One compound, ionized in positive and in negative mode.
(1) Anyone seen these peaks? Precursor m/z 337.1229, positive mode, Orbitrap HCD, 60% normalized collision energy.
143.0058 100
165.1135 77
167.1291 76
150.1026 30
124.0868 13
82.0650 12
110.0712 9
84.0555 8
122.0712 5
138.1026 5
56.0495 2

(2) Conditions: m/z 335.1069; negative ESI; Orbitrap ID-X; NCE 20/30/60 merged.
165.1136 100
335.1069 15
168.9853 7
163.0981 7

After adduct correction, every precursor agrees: 336.1156 from 337.1229 as [M+H]+, 336.1142 from 335.1069 as [M-H]-.
formula	C16H18ClFN4O
fragments	from the [M-H]- precursor, 165.1136 C8H13N4-, 163.0981 C8H11N4-
smiles	Cc1nc(C2CCN(C(=O)Cc3c(F)cccc3Cl)CC2)n[nH]1
name	2-(2-CHLORO-6-FLUOROPHENYL)-1-[4-(5-METHYL-4H-1,2,4-TRIAZOL-3-YL)PIPERIDIN-1-YL]ETHAN-1-ONE
